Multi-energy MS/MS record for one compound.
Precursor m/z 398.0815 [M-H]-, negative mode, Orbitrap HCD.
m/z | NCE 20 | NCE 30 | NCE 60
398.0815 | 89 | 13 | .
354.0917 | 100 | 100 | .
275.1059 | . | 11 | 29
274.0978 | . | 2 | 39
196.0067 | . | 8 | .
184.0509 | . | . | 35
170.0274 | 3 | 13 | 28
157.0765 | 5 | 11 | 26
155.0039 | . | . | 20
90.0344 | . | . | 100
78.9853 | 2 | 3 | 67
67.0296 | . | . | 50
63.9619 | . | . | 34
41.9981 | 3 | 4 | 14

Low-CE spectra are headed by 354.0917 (C18H16N3O3S-); high-CE spectra are headed by 90.0344 (C6H4N-).
1. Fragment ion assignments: 354.0917 C18H16N3O3S-, 274.0978 C17H12N3O-, 170.0274 C7H8NO2S-, 157.0765 C10H9N2-, 155.0039 C6H5NO2S-, 90.0344 C6H4N-, 78.9853 CH3O2S-, 67.0296 C3H3N2-
2. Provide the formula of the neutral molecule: C19H17N3O5S
3. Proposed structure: CS(=O)(=O)c1cc(NC(=O)c2ccc(Cn3cccn3)cc2)cc(C(=O)O)c1
4. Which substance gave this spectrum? 3-methanesulfonyl-5-{4-[(1H-pyrazol-1-yl)methyl]benzamido}benzoic acid
